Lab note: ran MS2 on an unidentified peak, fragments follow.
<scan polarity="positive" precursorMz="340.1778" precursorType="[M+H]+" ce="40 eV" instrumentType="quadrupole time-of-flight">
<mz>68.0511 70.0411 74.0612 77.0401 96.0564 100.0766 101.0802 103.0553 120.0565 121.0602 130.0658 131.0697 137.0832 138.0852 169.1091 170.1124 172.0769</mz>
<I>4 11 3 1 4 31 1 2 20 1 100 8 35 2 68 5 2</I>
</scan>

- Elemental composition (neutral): C18H21N5O2
- Please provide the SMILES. [nH]1ncnc1C1CC(OC)CN1C(=O)CCc1c[nH]c2ccccc12
